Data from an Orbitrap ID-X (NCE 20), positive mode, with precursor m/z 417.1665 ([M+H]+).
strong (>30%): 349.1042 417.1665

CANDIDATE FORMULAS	C15H30Cl2N4O5 (-0.2 ppm), C14H21F5N6O3 (-0.7 ppm), C22H20N6O3 (-1.1 ppm); 82 CHNOPSFCl formulas within 5 ppm
FORMULA	C22H20N6O3
SMILES	O=C1COc2ccccc2N1Cc1nc(-c2ccc3c(c2)nnn3C2CCCC2)no1
